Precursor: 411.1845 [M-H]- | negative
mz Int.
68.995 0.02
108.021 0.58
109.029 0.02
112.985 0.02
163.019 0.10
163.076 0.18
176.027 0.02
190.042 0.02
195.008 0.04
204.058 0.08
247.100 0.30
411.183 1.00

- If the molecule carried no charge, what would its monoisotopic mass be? 412.1918
- Formulas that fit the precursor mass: C24H29ClN2O2 (0.0 ppm), C21H30ClFN2O3 (-2.7 ppm), C22H28N4O2S (-3.7 ppm); 54 CHNOPSFCl formulas within 5 ppm
- Molecular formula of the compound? C24H29ClN2O2
- Precursor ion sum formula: C24H28ClN2O2-
- What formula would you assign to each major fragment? 247.100 C14H16ClN2-, 204.058 C12H11ClN-, 163.076 C10H11O2-
- How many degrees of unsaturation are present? 11
- Compound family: Organoheterocyclic compounds > Indoles and derivatives > Indoles
- Inferred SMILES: CC(C)(Cc1c[nH]c2ccc(Cl)cc12)NCCOc1ccccc1OCC1CC1
- Which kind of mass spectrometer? Orbitrap ID-X
- Collision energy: stepped or merged NCE 20/45/60
